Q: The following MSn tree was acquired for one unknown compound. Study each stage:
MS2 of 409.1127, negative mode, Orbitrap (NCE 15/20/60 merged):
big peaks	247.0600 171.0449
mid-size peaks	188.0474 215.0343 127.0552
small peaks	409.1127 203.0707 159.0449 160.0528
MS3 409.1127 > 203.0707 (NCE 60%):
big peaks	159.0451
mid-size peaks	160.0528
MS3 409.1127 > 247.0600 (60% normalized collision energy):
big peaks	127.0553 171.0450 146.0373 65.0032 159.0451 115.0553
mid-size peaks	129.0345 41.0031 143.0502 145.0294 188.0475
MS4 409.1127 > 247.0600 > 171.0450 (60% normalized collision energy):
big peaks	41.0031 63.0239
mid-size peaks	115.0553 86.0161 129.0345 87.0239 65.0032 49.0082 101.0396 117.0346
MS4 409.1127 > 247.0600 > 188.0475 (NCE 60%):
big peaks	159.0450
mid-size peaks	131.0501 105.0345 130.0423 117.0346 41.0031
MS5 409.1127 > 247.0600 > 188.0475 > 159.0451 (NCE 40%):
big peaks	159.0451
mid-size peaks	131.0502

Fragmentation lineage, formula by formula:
C19H21O10- -(C7H10O7)-> C12H11O3-
C19H21O10- -(C6H10O5)-> C13H11O5- -(C2H4O3)-> C11H7O2-
C19H21O10- -(C6H10O5)-> C13H11O5- -(C2H3O2)-> C11H8O3- -(CHO)-> C10H7O2-
{"adduct": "[M-H]-", "formula": "C19H22O10", "class": "Carbohydrates and carbohydrate conjugates", "np_class": "Polyketides / Cyclic polyketides / 2-pyrone derivatives", "smiles": "COc1cc(-c2c(C)cc(O)cc2OC2OC(CO)C(O)C(O)C2O)oc(=O)c1", "name": "Aloenin", "main_genus": "Aloe"}
